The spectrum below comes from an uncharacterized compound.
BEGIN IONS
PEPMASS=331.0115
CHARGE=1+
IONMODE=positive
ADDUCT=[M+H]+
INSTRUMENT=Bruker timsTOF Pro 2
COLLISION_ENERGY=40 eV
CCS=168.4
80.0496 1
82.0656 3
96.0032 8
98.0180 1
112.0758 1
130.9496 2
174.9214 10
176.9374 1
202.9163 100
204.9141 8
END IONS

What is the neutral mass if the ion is [M+H]+? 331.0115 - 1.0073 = 330.0042 Da.
Allowing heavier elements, C12H15BrN2O2S fits at +1.4 ppm (RDBE 6).
Fragment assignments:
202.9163 C6H4BrOS+, loss of C6H12N2O
174.9214 C5H4BrS+, loss of C7H12N2O2
96.0032 C5H4S+, loss of C7H12BrN2O2
Structure: Cc1cc(C(=O)N2CC(NC3COC3)C2)c(Br)s1 (C12H15BrN2O2S).
